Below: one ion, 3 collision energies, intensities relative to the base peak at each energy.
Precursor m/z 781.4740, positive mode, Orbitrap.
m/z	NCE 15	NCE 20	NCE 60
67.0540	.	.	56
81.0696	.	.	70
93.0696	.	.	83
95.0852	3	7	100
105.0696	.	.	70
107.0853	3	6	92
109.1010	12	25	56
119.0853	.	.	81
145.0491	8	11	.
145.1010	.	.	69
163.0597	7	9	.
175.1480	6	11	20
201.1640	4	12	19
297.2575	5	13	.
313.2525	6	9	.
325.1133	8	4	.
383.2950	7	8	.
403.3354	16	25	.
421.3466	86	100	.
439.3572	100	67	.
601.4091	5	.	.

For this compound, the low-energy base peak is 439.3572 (C30H47O2+) and the high-energy base peak is 95.0852 (C7H11+).
{"adduct": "[M+H-H2O]+", "fragments": "439.3572 C30H47O2+; 421.3466 C30H45O+; 403.3354 C30H43+; 297.2575 C22H33+; 201.1640 C15H21+; 175.1480 C13H19+; 145.1010 C11H13+; 145.0491 C6H9O4+", "formula": "C42H70O14", "class": "Steroidal glycosides", "smiles": "CC(=CCCC(CO)C1CCC2(C)C3CCC4C(C)(C)C(OC5OC(CO)C(O)C(O)C5O)CC(O)C45CC35CCC12C)COC1OC(CO)C(O)C(O)C1O"}
